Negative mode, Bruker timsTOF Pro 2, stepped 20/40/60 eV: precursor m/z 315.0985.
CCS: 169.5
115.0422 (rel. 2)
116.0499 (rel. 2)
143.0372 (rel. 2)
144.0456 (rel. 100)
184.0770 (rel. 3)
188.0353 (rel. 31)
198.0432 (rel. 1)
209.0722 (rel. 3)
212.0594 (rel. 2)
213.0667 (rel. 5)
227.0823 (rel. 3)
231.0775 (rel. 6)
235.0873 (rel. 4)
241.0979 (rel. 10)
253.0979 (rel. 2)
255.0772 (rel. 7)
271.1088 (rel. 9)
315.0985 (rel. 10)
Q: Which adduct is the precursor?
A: [M-H]-
Q: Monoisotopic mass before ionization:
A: 316.1059
Q: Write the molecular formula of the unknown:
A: C16H16N2O5
Q: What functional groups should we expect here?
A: carboxylic acid; amide; benzene ring; pyridine; morpholine
Q: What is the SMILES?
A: O=C(O)CC1CN(C(=O)c2cc3ccccc3c(=O)[nH]2)CCO1
